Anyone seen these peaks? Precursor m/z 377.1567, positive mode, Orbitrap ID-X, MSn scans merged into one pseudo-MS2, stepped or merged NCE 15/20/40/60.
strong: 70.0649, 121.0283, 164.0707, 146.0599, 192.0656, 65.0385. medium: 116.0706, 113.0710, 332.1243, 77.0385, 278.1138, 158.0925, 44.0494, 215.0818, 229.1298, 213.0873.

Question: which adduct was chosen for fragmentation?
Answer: [M+H]+
Question: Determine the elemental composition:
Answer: C16H20N6O5
Question: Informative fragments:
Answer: 77.0385 = phenyl
Question: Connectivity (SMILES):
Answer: C(CCNC(N)=O)C(NC(=O)C(C)n1nnc2ccccc2c1=O)C(=O)O
